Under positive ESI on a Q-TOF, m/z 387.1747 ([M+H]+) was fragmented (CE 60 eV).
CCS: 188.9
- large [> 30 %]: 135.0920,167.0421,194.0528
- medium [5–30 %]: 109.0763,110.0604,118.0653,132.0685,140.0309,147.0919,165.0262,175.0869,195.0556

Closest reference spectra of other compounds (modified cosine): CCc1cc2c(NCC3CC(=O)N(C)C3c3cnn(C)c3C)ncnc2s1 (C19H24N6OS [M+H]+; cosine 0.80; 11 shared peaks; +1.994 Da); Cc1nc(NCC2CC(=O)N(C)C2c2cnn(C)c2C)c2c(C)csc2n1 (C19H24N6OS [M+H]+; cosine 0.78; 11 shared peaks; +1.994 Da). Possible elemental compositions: C11H27N6O7P (-1.2 ppm), C8H23ClF4N10O (-1.7 ppm), C19H20F2N6O (+2.0 ppm); 99 CHNOPSFCl formulas within 10 ppm. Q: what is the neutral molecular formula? C19H20F2N6O. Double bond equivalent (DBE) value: 12. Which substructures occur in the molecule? lactam, benzene ring, pyrazole, pyrimidine, aryl fluoride. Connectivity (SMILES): N(CC1CC(=O)N(C)C1c1cnn(C)c1C)c1ncnc2cc(F)c(F)cc12.
